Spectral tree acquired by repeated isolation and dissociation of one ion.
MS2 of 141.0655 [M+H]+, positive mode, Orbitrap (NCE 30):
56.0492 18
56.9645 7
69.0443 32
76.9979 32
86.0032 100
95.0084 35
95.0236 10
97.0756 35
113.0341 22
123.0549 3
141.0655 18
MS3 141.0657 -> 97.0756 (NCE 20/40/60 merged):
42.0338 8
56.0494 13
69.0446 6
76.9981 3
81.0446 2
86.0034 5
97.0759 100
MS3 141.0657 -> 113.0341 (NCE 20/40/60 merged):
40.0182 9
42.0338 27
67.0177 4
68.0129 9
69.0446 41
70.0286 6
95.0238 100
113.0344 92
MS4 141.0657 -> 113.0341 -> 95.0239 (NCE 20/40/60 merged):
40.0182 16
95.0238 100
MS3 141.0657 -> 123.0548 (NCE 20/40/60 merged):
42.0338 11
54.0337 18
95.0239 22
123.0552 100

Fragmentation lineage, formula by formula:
C6H9N2O2+ -(CO2)-> C5H9N2+
C6H9N2O2+ -(C2H4)-> C4H5N2O2+ -(H2O)-> C4H3N2O+
C6H9N2O2+ -(H2O)-> C6H7N2O+
Candidate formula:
C6H8N2O2
Annotation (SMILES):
CCn1cc(C(=O)O)cn1
